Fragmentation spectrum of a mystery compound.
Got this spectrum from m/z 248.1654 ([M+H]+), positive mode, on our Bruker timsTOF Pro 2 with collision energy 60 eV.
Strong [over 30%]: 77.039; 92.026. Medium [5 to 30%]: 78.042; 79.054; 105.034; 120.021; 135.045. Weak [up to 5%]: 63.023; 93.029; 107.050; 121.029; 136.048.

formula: C15H21NO2
smiles: c1ccc(C(=O)NCC2CCCCC2)c(OC)c1
